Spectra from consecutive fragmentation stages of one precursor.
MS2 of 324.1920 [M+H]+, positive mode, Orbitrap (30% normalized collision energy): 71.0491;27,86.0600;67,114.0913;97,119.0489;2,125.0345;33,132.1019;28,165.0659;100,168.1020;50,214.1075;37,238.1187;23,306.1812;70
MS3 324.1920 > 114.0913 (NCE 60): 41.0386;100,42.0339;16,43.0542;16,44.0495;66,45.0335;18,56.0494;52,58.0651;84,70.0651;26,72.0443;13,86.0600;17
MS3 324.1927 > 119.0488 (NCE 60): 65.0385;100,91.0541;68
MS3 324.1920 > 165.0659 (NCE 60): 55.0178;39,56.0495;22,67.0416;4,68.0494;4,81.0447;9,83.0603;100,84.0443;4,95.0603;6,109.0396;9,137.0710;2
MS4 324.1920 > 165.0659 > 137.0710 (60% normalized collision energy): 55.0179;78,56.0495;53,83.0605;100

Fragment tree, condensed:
C16H26N3O4+ -(C10H14N2O3)-> C6H12NO+
C16H26N3O4+ -(C8H17NO2)-> C8H9N2O2+ -(CO)-> C7H9N2O+
Question: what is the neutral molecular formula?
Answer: C16H25N3O4
Question: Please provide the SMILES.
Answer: O=C(CCc1nc(C2CCCC2)no1)N1CCOCC1CCO
